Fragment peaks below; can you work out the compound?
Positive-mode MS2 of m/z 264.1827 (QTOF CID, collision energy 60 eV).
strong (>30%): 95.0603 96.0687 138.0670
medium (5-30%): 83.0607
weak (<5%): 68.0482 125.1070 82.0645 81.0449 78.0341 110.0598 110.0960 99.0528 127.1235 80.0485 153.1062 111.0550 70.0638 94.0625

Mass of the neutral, [M+H]+ basis: 264.1827 - 1.0073 = 263.1754 Da
Note: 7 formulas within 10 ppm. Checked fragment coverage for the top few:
C10H22FN5O2 -1.3 ppm, 36%
C13H21N5O +3.1 ppm, 96%
C11H26N3O2P -3.2 ppm, 37%
C12H26ClN3O -3.9 ppm, 1%
C10H25N5OS -9.7 ppm, 37%
C13H21N5O is favoured by the fragmentation data (+3.1 ppm; RDBE 6).
Fragment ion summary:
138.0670 C6H8N3O+, loss of C7H14N2
96.0687 C5H8N2+, loss of C8H14N3O
95.0603 C5H7N2+, loss of C8H15N3O
83.0607 C4H7N2+, loss of C9H15N3O
68.0482 C4H6N+, loss of C9H16N4O
Substructure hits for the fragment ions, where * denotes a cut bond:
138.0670 *C(=O)NCc1cncn1C
96.0687 *Cc1cncn1C
95.0603 *Cc1cncn1C
83.0607 *c1cncn1C
We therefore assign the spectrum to CN1CC2CCN(C(=O)NCc3cncn3C)C2C1, a compound of formula C13H21N5O.
